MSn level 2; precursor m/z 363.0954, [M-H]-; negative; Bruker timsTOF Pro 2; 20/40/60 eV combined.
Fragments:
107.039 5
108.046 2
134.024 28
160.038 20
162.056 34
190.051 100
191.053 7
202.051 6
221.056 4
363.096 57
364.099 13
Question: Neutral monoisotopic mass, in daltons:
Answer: 364.1035
Question: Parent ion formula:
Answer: C18H14F3N2O3-
Question: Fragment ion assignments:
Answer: 190.051 C10H8NO3-, 162.056 C9H8NO2-, 134.024 C7H4NO2-
Question: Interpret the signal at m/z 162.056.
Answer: C9H8NO2-
Question: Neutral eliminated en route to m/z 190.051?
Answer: C8H6F3N
Question: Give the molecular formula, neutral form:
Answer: C18H15F3N2O3
Question: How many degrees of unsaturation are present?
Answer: 11
Question: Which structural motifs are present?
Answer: amide; lactam; phenol; benzene ring; trifluoromethyl
Question: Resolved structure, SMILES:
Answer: O=C(Nc1ccc(O)cc1)C1CC(=O)N(c2cccc(C(F)(F)F)c2)C1
